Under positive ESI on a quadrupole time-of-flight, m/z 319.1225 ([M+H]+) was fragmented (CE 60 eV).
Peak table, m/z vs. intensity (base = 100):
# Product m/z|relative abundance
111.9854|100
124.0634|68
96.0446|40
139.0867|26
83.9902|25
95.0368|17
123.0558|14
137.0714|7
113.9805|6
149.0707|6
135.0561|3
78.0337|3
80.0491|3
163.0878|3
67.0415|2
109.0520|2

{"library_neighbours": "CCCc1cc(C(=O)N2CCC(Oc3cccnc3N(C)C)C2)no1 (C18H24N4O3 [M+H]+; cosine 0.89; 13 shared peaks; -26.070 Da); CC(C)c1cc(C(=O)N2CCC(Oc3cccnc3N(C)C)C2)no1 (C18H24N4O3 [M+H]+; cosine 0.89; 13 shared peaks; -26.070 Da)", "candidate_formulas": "C16H24Cl2O2 (-0.4 ppm), C15H18N4O2S (+0.6 ppm), C12H22ClF3N2S (+2.5 ppm), C10H13F3N8O (-3.8 ppm), C10H24FN2O4PS (-8.2 ppm); 57 CHNOPSFCl formulas within 10 ppm", "formula": "C15H18N4O2S", "fragments": "124.0634 C6H8N2O+; 111.9854 C4H2NOS+; 96.0446 C5H6NO+", "smiles": "CN(C)c1ncccc1OC1CCN(C(=O)c2cscn2)C1"}
